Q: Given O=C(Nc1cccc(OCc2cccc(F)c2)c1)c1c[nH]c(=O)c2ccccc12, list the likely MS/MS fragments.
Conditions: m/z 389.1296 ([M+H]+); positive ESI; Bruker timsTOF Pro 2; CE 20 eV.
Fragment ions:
pk 109.0454 20 C7H6F+
pk 146.0606 6 C9H8NO+
pk 172.0400 37
pk 218.0988 27 C13H13FNO+
pk 254.0984 30
pk 389.1306 100 C23H18FN2O3+
CCS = 182.2
